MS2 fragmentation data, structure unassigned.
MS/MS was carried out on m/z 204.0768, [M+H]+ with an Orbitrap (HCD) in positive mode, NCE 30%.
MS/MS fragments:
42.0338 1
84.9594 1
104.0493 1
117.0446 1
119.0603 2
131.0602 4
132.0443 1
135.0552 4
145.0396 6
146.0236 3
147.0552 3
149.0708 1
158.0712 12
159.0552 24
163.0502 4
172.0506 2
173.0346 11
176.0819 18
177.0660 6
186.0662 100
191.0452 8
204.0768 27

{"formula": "C10H9N3O2", "groups": "carboxylic acid, pyridine, pyrazole", "smiles": "n1cccc(C(=O)O)c1-c1cnn(C)c1"}
